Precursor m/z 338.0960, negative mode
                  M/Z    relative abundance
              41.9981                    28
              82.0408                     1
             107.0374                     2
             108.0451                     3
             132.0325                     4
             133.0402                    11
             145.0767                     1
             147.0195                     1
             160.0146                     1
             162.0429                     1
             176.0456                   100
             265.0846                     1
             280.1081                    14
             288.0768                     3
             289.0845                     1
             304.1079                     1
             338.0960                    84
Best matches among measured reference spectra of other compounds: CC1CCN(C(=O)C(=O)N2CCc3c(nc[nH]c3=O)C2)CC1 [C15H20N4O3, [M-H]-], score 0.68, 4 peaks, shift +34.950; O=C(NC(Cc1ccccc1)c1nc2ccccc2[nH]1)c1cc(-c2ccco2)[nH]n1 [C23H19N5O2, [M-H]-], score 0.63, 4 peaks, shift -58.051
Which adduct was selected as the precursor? [M-H]-
Calculate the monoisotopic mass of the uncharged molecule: 339.1041
What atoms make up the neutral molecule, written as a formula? C18H17N3O2S
Assigned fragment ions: 133.0402 C7H5N2O-; 132.0325 C7H4N2O-; 41.9981 CNO-
Which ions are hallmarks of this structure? 41.9981 = cyanate
Structure, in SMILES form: Cc1ccc(-c2nc(NC(=O)c3ccc(=O)n(C)c3)sc2C)cc1
Which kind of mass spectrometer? Orbitrap ID-X, MSn scans merged into one pseudo-MS2
Collision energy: NCE 20/40/45/60 merged
